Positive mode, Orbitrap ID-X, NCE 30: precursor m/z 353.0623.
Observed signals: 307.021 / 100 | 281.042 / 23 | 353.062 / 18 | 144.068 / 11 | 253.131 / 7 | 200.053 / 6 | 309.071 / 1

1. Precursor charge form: [M+H]+
2. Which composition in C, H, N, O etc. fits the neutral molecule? C15H16N2O4S2
3. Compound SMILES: CCOC(=O)NS(=O)(=O)c1cnccc1Sc1cccc(C)c1
